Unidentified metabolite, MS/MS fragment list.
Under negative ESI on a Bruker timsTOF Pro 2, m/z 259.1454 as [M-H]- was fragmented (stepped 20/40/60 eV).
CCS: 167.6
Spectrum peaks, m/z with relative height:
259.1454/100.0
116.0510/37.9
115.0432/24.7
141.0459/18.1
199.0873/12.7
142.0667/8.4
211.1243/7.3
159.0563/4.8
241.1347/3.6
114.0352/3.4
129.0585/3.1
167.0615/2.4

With [M-H]- as the ion type, we get M = 259.1454 + 1.0073 = 260.1527.
Against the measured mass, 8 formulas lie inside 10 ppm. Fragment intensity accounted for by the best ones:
C15H20N2O2 +0.8 ppm, 98%
C12H21FN2O3 -3.6 ppm, 9%
C10H21ClN6 +4.1 ppm, 4%
C10H20F4N2O +5.8 ppm, 13%
C8H17FN8O +6.7 ppm, 62%
The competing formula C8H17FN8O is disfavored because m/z 211.1243, explained by C15H20N2O2 as C14H15N2-, is not a subformula ion of it.
Formula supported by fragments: C15H20N2O2, +0.8 ppm, RDBE 7.
Candidate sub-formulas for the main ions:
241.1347 C15H17N2O-, loss of water (H2O)
211.1243 C14H15N2-, loss of CH4O2
199.0873 C12H11N2O-, loss of C3H8O
159.0563 C9H7N2O-, loss of C6H12O
141.0459 C9H5N2-, loss of C6H14O2
116.0510 C8H6N-, loss of C7H13NO2
115.0432 C8H5N-, loss of C7H14NO2
114.0352 C8H4N-, loss of C7H15NO2
Structural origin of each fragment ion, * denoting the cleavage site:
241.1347 *CC(C)(NC(=O)c1ccc2[nH]ccc2c1)C(C)C
199.0873 *CC(*)(C)NC(=O)c1ccc2[nH]ccc2c1
159.0563 *NC(=O)c1ccc2[nH]ccc2c1
116.0510 *c1ccc2[nH]ccc2c1
Confirmed: CC(C)C(C)(CO)NC(=O)c1ccc2[nH]ccc2c1 (C15H20N2O2).
